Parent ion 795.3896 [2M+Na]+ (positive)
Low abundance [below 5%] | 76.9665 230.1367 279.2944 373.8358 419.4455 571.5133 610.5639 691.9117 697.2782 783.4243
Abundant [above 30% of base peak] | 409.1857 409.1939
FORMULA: C22H27FN2O3
SMILES: O=C(c1ccc(-c2ccc(F)cc2)o1)N(CCN1CCOCC1)C1CCCC1
INSTRUMENT: Bruker timsTOF Pro 2
COLLISION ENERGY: 60 eV
CCS: 279.1
